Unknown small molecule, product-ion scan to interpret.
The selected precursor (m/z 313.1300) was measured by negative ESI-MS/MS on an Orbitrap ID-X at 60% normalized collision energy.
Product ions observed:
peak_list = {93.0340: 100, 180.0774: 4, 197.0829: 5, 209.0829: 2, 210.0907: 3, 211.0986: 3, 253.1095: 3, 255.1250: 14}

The [M-H]- assignment implies a neutral mass of 313.1300 + 1.0073 = 314.1373 Da.
Considering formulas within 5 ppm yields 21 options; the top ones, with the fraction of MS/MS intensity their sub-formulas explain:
C10H19N8O2P +1.3 ppm, 100%
C16H18N4O3 -2.0 ppm, 100%
C9H15FN10O2 +3.0 ppm, 100%
Tie-break: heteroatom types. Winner C16H18N4O3 (-2.0 ppm, RDBE 10); runner-up C10H19N8O2P needs more element kinds.
Candidate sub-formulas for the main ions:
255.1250 C14H15N4O-, loss of C2H2O2
210.0907 C12H10N4-, loss of C4H7O3
197.0829 C11H9N4-, loss of C5H8O3
93.0340 C6H5O-, loss of C10H12N4O2
Annotation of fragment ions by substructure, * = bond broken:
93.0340 *Oc1ccccc1
The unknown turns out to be N-[2-(MORPHOLIN-4-YL)PYRIMIDIN-5-YL]-2-PHENOXYACETAMIDE; its formula is C16H18N4O3 and its SMILES is O=C(COc1ccccc1)Nc1cnc(N2CCOCC2)nc1.
